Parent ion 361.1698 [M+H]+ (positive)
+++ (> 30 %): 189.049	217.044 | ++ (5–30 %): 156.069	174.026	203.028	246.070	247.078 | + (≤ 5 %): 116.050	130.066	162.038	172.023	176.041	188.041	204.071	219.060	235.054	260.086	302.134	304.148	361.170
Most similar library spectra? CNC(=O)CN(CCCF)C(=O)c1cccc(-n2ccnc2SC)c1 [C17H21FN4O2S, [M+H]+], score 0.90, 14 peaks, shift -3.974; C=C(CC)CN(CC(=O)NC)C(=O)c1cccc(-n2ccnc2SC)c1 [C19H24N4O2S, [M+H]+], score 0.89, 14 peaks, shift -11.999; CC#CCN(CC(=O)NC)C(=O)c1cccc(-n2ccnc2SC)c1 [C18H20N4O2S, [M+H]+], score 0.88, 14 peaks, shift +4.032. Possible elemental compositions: C13H27F2N2O5P (-0.1 ppm), C11H24N10S2 (-0.4 ppm), C18H24N4O2S (+1.5 ppm), C18H29FO2S2 (+8.9 ppm); 74 CHNOPSFCl formulas within 10 ppm. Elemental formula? C18H24N4O2S. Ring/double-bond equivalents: 9. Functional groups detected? amide; thioether; benzene ring; imidazole. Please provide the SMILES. CNC(=O)CN(CC(C)C)C(=O)c1cccc(-n2ccnc2SC)c1. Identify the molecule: N-methyl-2-[N-(2-methylpropyl)-1-{3-[2-(methylsulfanyl)-1H-imidazol-1-yl]phenyl}formamido]acetamide. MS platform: Bruker timsTOF Pro 2. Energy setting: 40 eV. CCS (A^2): 190.6.
